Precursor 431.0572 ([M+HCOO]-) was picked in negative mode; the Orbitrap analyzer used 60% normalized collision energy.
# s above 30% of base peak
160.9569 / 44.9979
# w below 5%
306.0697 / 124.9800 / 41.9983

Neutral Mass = 386.0589
Formula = C20H16Cl2N2O2
Precursor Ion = C21H17Cl2N2O4-
Diagnostic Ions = 41.9983 = cyanate
Rdbe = 13
Smiles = Clc1ccc(Cl)c(OCc2ccc(C(=O)NCc3ccccn3)cc2)c1
Name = 4-[(2,5-dichlorophenoxy)methyl]-N-(pyridin-2-ylmethyl)benzamide
